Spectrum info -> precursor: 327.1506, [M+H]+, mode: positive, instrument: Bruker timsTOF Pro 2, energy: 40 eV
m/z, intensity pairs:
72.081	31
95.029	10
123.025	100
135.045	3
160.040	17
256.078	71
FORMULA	C19H19FN2O2
SMILES	Cc1cccc(NC(=O)c2cccc(F)c2)c1C(=O)N1CCCC1
NAME	3-fluoro-N-[3-methyl-2-(pyrrolidine-1-carbonyl)phenyl]benzamide
